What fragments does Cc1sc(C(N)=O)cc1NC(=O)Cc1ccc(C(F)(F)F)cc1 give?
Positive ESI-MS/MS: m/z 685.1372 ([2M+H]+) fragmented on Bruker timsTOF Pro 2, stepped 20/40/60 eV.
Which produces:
+++ (above 30% of base peak): [343.072 [C15H14F3N2O2S+]; 303.060 [C15H12FN2O2S+]]
++ (5-30%): [114.038]
+ (below 5%): [326.046 [C15H11F3NO2S+]; 159.042 [C8H6F3+]; 157.044]
Collision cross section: 246.5
